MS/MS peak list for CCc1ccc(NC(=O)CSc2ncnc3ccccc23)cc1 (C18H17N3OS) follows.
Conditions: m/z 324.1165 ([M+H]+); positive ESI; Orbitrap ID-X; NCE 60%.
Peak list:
177.048  19 = C9H9N2S+
175.033  36 = C9H7N2S+
163.032  81 = C8H7N2S+
149.029  6 = C8H7NS+
147.055  9
144.068  100
134.096  23 = C9H12N+
134.060  14 = C8H8NO+
133.052  6 = C8H7NO+
129.045  19 = C8H5N2+
106.065  39 = C7H8N+
79.054  7 = C6H7+
